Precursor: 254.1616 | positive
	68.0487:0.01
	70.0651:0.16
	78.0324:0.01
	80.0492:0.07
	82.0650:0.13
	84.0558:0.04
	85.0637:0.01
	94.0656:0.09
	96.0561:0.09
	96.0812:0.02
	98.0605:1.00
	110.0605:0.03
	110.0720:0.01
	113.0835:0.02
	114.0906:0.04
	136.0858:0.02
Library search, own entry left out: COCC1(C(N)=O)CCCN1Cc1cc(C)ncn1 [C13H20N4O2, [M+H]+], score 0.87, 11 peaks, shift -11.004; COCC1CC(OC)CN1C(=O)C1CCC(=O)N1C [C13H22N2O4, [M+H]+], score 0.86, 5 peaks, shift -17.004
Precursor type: [M+H]+
Which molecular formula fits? C11H19N5O2
Major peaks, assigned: 98.0605 C5H8NO+, 82.0650 C5H8N+, 70.0651 C4H8N+
Assigned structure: COCC1(C(N)=O)CCCN1Cc1nc(C)n[nH]1
Instrument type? Bruker timsTOF Pro 2
CE: 60 eV
Collision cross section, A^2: 156.1
